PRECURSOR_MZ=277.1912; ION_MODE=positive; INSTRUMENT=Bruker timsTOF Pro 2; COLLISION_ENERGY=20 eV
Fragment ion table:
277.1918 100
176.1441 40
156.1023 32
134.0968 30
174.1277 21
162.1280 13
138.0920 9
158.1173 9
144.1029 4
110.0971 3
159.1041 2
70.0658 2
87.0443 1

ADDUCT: [M+H]+
FORMULA: C16H24N2O2
SMILES: CCC1CN(C)c2ccccc2CN1CCCC(=O)O
NAME: 4-(3-ethyl-1-methyl-2,3,4,5-tetrahydro-1H-1,4-benzodiazepin-4-yl)butanoic acid
